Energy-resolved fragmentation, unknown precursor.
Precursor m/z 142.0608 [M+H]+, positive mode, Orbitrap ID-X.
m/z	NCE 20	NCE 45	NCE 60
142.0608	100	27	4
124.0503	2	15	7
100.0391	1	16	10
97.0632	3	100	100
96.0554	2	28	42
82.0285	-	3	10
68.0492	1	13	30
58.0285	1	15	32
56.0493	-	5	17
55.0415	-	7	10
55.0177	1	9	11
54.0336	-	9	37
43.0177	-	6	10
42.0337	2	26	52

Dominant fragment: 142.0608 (C5H8N3O2+) at low energy, 97.0632 (C4H7N3+) at high energy.
Identify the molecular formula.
C5H7N3O2
Give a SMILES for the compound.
Cn1nncc1CC(=O)O
Title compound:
2-(1-methyl-1H-1,2,3-triazol-5-yl)acetic acid
